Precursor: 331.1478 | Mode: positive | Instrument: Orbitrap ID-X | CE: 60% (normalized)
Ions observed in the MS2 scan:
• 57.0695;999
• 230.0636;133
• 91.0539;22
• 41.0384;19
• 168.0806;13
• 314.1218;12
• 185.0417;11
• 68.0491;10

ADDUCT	[M+H]+
FORMULA	C18H22N2O2S
RDBE	9
GROUPS	amide, benzene ring, thiophene
SMILES	Cc1c(Cc2ccccc2)sc(NC(=O)C(C)(C)C)c1C(N)=O
